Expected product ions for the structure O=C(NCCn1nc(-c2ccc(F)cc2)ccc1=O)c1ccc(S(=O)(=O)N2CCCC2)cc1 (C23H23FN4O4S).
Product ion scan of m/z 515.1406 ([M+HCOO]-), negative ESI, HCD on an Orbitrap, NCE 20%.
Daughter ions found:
5 to 30%: 44.9976,253.0642
over 30%: 189.0459,469.1343
